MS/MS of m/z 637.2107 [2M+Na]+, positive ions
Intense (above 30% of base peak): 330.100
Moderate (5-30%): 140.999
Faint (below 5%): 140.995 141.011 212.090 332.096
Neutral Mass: 307.1103
Formula: C13H17N5O2S
Fragments: 212.090 C9H11N5Na+, 140.999 C4H6NaO2S+
Smiles: C1(n2nc(C)c(Nc3ncccn3)c2C)CCS(=O)(=O)C1
Instrument: Bruker timsTOF Pro 2
Collision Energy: 20/40/60 eV combined
Ccs: 248.9
